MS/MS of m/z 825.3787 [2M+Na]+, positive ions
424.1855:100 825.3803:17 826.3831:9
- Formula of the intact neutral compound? C21H27N3O5
- Annotated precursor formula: C42H54N6NaO10+
- In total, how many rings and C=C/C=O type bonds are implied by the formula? 10
- Instrument: Bruker timsTOF Pro 2
- Energy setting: 20 eV
- Collision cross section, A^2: 285.1
